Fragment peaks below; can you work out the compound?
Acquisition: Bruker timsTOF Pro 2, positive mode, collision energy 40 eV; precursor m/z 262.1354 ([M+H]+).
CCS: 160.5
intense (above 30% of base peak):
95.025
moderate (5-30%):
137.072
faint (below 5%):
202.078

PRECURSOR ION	C14H17FN3O+
FRAGMENTS	137.072 C7H9N2O+; 95.025 C4H3N2O+
FORMULA	C14H16FN3O
GROUPS	amide; benzene ring; pyrazole; aryl fluoride
SMILES	Cc1ccc(NC(=O)c2ccn(C(C)C)n2)c(F)c1
